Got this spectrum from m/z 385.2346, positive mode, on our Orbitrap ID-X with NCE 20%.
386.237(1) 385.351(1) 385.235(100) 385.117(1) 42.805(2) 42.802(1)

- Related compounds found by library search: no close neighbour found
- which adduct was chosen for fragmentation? [M+H]+
- What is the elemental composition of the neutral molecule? C20H28N6O2
